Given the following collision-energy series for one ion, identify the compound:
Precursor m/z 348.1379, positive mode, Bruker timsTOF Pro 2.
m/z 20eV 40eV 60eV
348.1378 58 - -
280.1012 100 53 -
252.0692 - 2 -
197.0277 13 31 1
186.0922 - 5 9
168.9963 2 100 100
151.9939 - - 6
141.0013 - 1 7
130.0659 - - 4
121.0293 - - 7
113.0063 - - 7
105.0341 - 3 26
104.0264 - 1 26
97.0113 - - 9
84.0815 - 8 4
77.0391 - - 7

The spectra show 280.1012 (C14H18NO3S+) as the strongest signal at low energy, with 168.9963 (C7H5O3S+) taking its place at high energy.
Question: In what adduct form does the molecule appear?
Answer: [M+H]+
Question: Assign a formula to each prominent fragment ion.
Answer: 280.1012 C14H18NO3S+; 197.0277 C9H9O3S+; 168.9963 C7H5O3S+; 105.0341 C7H5O+
Question: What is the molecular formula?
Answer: C17H21N3O3S
Question: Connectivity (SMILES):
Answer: CCS(=O)(=O)c1ccccc1C(=O)N1CCCC1Cn1cccn1
